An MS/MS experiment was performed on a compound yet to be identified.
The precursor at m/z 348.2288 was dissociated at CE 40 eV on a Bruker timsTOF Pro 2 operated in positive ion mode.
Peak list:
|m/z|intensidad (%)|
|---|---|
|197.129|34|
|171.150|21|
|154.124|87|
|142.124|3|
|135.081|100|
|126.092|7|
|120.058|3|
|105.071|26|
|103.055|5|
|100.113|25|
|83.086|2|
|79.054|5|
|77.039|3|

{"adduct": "[M+H]+", "diagnostic_ions": "77.039 = phenyl", "formula": "C19H29N3O3", "rdbe": "7", "smiles": "COc1ccccc1C(C)NC(=O)NCCC(=O)N1CCCCCC1"}
